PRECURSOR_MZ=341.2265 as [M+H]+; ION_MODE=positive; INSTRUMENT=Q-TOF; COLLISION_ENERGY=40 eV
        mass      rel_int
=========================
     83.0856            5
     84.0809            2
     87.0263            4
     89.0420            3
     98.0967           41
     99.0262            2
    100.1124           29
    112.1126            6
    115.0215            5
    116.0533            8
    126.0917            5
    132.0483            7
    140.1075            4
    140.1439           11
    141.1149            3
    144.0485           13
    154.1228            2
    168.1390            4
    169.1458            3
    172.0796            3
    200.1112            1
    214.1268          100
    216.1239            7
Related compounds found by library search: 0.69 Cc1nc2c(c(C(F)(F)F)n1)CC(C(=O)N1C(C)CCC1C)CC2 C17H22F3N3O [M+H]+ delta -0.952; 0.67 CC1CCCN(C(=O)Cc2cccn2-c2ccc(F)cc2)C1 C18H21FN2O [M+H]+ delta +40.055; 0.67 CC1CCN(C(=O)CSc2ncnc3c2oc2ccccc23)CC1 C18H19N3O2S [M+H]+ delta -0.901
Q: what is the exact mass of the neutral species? 340.2184
Molecular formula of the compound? C18H32N2O2S
Resolved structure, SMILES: CC1CCN(C(=O)CSC(C)(C)C(=O)N2CCC(C)C2C)C1C
Record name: 1-(2,3-dimethylpyrrolidin-1-yl)-2-{[2-(2,3-dimethylpyrrolidin-1-yl)-2-oxoethyl]sulfanyl}-2-methylpropan-1-one
